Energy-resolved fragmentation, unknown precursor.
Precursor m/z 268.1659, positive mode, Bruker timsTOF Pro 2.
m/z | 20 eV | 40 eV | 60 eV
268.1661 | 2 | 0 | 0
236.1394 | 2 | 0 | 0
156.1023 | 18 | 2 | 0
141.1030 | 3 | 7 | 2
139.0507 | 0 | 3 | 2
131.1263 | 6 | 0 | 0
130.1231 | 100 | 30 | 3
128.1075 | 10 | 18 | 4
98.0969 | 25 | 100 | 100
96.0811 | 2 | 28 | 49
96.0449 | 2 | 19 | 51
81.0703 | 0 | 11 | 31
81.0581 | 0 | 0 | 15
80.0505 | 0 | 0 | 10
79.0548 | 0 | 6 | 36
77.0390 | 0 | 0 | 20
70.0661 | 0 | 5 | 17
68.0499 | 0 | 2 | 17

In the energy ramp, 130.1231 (C7H16NO+) starts as the base peak and 98.0969 (C6H12N+) ends as it.
- Precursor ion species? [M+H]+
- Give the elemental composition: C13H21N3O3
- What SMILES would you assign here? COCC1CCCCN1C(=O)NCc1cnc(C)o1
- Name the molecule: 2-(methoxymethyl)-N-[(2-methyl-1,3-oxazol-5-yl)methyl]piperidine-1-carboxamide
